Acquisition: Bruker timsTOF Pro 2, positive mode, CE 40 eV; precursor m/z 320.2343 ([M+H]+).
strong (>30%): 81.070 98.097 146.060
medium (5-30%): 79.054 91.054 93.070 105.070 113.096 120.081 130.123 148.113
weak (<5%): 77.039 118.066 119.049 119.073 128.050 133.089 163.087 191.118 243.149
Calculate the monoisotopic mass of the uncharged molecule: 319.2260
Precursor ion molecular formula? C18H30N3O2+
For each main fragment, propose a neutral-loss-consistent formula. 148.113 C10H14N+, 146.060 C9H8NO+, 130.123 C7H16NO+, 120.081 C8H10N+, 113.096 C7H13O+, 98.097 C6H12N+, 91.054 C7H7+, 81.070 C6H9+
Annotation, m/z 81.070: C6H9+
How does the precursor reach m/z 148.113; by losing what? C8H16N2O2
Can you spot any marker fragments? 91.054 = benzyl/tropylium
Predicted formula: C18H29N3O2
What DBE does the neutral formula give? 6
Identify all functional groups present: methoxy; tertiary amine; urea; benzene ring
Deduced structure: COC1CCCCC1NC(=O)NCc1ccc(CN(C)C)cc1
